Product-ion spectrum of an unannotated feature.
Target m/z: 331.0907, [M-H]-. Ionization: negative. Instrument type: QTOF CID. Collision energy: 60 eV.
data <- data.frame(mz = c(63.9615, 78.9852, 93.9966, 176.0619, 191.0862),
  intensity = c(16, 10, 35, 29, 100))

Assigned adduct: [M-H]-. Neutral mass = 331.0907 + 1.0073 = 332.0980 Da.
A 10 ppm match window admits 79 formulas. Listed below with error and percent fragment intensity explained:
C12H20N4O3S2 +0.9 ppm, 100%
C11H22ClFN2O4S +2.1 ppm, 100%
C17H17FN2O2S -4.5 ppm, 100%
C11H25ClN2O3S2 -4.6 ppm, 100%
C8H19F2N6O2PS -4.9 ppm, 100%
Candidate C12H20N4O3S2 preferred (+0.9 ppm, RDBE 5); candidates such as C17H17FN2O2S achieve the same coverage only with more heteroatom kinds.
Fragment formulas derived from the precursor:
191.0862 C7H15N2O2S-, loss of C5H4N2OS
176.0619 C6H12N2O2S-, loss of C6H7N2OS
93.9966 CH4NO2S-, loss of C11H15N3OS
78.9852 CH3O2S-, loss of C11H16N4OS
63.9615 O2S-, loss of C12H19N4OS
Cleavage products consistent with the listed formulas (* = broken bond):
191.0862 *NC1CCCCC1NS(C)(=O)=O
176.0619 *NC1CCCCC1NS(*)(=O)=O
93.9966 *NS(C)(=O)=O
78.9852 *S(C)(=O)=O
Compound: CS(=O)(=O)NC1CCCCC1NC(=O)NCc1nccs1; Formula: C12H20N4O3S2
